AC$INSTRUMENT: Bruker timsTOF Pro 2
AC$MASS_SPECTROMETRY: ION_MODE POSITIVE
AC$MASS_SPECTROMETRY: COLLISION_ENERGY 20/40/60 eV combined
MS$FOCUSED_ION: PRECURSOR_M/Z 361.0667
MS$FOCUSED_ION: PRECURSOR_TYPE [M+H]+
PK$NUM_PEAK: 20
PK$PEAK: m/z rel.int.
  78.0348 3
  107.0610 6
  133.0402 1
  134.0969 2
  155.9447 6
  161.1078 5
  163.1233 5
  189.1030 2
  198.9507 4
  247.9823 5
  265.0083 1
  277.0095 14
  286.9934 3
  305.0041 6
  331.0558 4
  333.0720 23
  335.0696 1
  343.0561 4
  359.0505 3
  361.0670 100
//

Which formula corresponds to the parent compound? C16H17BrN4O
Connectivity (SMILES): CC1CCN(c2cc(C(=O)Nc3ccc(Br)cn3)ccn2)C1
So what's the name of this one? N-(5-bromopyridin-2-yl)-2-(3-methylpyrrolidin-1-yl)pyridine-4-carboxamide
